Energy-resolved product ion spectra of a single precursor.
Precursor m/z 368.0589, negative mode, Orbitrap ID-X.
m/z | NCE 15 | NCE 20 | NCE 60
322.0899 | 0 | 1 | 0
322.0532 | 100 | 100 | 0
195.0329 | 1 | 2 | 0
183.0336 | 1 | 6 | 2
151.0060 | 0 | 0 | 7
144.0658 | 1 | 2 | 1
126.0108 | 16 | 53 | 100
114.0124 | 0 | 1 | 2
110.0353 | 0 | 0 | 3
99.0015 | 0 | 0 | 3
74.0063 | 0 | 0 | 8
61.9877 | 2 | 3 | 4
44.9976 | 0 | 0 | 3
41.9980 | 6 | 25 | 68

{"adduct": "[M+HCOO]-", "fragments": "322.0532 C13H13ClN5OS-; 41.9980 CNO-", "formula": "C13H14ClN5OS", "smiles": "Cc1nnc(N2CC(NC(=O)Nc3cccc(Cl)c3)C2)s1"}
